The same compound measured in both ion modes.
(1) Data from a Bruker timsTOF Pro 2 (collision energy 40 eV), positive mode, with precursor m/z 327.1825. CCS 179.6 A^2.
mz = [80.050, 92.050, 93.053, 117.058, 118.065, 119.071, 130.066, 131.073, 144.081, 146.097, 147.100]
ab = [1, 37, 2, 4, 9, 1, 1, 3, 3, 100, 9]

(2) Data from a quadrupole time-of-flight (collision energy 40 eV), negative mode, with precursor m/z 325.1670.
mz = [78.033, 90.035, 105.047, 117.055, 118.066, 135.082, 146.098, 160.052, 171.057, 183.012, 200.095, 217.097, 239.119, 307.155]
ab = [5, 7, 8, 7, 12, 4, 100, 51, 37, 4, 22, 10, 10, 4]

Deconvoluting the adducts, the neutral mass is 326.1752 from 327.1825 as [M+H]+, 326.1743 from 325.1670 as [M-H]-.
Predicted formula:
C18H22N4O2
Determine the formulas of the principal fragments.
from the [M+H]+ precursor, 146.097 C10H12N+; 118.065 C8H8N+; 117.058 C8H7N+; 92.050 C6H6N+
Structure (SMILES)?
O=C(NC1CC(O)C1n1cccn1)C1(c2cccnc2)CCCC1
